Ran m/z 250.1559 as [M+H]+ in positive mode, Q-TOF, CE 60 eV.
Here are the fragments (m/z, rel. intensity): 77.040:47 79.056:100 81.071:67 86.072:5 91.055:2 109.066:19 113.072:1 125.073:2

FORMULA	C13H19N3O2
SMILES	CCc1nc(CCNC(=O)C2C3CCCC32)no1
